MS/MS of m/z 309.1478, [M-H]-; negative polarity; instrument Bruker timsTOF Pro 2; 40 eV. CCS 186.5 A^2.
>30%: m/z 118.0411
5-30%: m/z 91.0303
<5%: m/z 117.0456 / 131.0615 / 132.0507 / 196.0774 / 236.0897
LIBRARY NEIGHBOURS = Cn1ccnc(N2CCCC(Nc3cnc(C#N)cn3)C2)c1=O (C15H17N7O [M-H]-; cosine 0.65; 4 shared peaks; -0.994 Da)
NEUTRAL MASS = 310.1542
FORMULA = C16H18N6O
SMILES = n1(C)ncc(C2C(Nc3ccc(C#N)cn3)CC(=O)N2C)c1C
